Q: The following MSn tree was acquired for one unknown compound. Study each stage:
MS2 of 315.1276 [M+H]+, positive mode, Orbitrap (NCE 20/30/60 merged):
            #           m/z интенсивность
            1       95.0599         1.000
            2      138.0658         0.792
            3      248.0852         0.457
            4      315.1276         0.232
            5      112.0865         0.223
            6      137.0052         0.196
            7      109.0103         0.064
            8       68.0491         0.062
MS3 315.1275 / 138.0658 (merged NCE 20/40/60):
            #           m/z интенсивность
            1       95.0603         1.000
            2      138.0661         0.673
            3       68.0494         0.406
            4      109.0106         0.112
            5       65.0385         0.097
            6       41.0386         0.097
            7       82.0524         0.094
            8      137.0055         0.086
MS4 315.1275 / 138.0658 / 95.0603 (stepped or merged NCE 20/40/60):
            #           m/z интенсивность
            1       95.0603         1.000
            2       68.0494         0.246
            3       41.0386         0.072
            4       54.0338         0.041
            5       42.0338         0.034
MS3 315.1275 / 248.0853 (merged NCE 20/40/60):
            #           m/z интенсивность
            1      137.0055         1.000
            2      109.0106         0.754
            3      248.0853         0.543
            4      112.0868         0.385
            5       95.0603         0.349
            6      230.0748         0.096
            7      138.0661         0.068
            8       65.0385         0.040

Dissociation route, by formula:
C16H19N4OS+, minus C10H11NS gives C6H8N3O+, minus CHNO gives C5H7N2+
C16H19N4OS+, minus C4H5N gives C12H14N3OS+
1. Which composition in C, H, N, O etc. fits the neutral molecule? C16H18N4OS
2. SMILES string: c1ccn(C(CC(=O)NCCc2cnc[nH]2)c2ccsc2)c1
